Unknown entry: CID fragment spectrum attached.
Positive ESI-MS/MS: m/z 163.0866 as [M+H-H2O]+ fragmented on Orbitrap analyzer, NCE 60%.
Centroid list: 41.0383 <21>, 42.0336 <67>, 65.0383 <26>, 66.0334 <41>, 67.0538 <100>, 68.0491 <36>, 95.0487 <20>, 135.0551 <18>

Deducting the [M+H-H2O]+ adduct from the precursor gives 163.0866 + 17.0033 = 180.0899 Da.
For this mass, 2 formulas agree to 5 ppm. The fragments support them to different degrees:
C9H12N2O2 +0.1 ppm, 100%
Top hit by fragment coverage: C9H12N2O2 [+0.1 ppm, RDBE 5]
Main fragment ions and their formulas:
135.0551 C7H7N2O+, loss of ethylene (C2H4)
41.0383 C3H5+, loss of C6H6N2O
Our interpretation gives 1-METHYL-4,5,6,7-TETRAHYDRO-1H-INDAZOLE-3-CARBOXYLIC ACID (C9H12N2O2): C1CCCc2c1c(C(=O)O)nn2C
Alternative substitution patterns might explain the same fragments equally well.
